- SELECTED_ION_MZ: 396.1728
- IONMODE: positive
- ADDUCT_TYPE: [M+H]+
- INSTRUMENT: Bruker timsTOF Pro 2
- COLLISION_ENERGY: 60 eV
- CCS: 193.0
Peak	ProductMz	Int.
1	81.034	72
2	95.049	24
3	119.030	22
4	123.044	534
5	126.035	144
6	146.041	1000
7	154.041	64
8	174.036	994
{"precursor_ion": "C22H23FN3O3+", "fragments": "174.036 C10H5FNO+, 146.041 C9H5FN+, 123.044 C7H7O2+, 81.034 C5H5O+", "formula": "C22H22FN3O3", "rdbe": "13", "groups": "amide; benzene ring; pyridine; piperidine; furan; aryl fluoride", "smiles": "Cc1cc(C(=O)NC2CCN(C(=O)c3cc(F)cc4cccnc34)CC2)c(C)o1"}
